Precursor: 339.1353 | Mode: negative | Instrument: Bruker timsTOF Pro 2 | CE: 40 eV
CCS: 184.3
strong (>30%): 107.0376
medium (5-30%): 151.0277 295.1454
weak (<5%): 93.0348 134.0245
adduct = [M-H]-
formula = C19H20N2O4
smiles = O=C(O)c1cc(NC(=O)C(c2ccccc2)N2CCCC2)ccc1O
